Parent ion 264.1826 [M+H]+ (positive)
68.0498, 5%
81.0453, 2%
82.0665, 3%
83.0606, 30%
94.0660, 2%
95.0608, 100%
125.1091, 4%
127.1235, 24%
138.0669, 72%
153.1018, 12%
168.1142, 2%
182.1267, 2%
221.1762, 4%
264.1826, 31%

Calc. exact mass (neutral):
263.1746
What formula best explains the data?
C13H21N5O
Peak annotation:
138.0669 C6H8N3O+; 95.0608 C5H7N2+; 83.0606 C4H7N2+
What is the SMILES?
CN1CC2CN(C(=O)NCc3cncn3C)CC2C1
Which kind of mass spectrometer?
Bruker timsTOF Pro 2
Which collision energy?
20/40/60 eV combined
Collision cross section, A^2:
154.8
